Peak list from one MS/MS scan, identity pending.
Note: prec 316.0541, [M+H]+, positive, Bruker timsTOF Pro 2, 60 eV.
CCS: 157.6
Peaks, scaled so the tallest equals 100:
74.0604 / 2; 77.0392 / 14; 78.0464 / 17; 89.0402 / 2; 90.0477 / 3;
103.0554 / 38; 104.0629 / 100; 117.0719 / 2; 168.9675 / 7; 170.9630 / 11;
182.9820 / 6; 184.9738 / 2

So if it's [M+H]+, the molecule itself is 316.0541 - 1.0073 = 315.0468 Da.
The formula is C13H18BrNO3 (-0.6 ppm, RDBE 5).
Top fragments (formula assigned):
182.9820 C8H8Br+, loss of C5H11NO3
168.9675 C7H6Br+, loss of C6H13NO3
104.0629 C8H8+, loss of C5H11BrNO3
103.0554 C8H7+, loss of C5H12BrNO3
78.0464 C6H6+, loss of C7H13BrNO3
77.0392 C6H5+, loss of C7H14BrNO3; phenyl
Cleavage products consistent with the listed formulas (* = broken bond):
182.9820 *C(C)c1ccccc1Br
168.9675 *C(*)c1ccccc1Br
104.0629 *c1ccccc1C(*)C
103.0554 *c1ccccc1C(*)C
Our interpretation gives 3-(2-bromophenyl)-N-(1,3-dihydroxypropan-2-yl)butanamide (C13H18BrNO3): CC(CC(=O)NC(CO)CO)c1ccccc1Br
